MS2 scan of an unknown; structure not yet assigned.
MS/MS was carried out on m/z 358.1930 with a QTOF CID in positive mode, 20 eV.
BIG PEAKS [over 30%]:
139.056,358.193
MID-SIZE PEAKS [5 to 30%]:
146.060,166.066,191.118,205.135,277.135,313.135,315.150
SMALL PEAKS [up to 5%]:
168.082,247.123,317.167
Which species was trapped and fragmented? [M+H]+. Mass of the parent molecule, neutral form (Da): 357.1853. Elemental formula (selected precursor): C20H25FN3O2+. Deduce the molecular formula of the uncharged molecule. C20H24FN3O2. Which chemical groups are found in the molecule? lactam, methoxy, secondary amine, benzene ring, pyridine, aryl fluoride. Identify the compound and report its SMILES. CCN1C(=O)CC(CNCc2cccc(OC)c2F)C1c1cccnc1.
